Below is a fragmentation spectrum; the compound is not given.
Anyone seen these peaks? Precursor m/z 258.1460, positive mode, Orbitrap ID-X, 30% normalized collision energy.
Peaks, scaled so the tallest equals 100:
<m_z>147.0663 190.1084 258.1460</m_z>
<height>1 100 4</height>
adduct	[M+H]+
neutral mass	257.1389
precursor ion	C12H16N7+
fragments	190.1084 C9H12N5+
formula	C12H15N7
rdbe	9
groups	pyrazole, pyrimidine
smiles	n1c(C)nc(NCCn2cccn2)c2cnn(C)c12
